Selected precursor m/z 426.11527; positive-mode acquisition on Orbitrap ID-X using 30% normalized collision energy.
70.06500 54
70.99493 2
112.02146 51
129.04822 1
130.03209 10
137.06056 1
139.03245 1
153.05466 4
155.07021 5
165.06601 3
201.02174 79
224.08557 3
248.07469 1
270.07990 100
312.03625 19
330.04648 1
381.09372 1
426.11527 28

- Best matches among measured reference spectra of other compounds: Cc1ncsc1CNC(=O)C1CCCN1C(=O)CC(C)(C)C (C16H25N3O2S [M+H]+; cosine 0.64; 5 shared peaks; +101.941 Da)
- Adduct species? [M+H]+
- What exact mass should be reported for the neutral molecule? 425.1079
- Formulas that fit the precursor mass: C12H22F3N3O8S (+0.1 ppm), C18H23N3O5S2 (+0.2 ppm), C21H19F4NO2S (+1.7 ppm), C16H20ClF4N5S (+3.7 ppm); 110 CHNOPSFCl formulas within 5 ppm
- Top-ranked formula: C18H23N3O5S2
- List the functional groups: amide; methoxy; sulfonamide; benzene ring; pyrrolidine; thiazole
- Output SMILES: COc1ccc(S(=O)(=O)N2CCCC2C(=O)NCc2csc(C)n2)cc1OC
- Name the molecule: 1-[(3,4-DIMETHOXYPHENYL)SULFONYL]-N-[(2-METHYL-1,3-THIAZOL-4-YL)METHYL]PROLINAMIDE
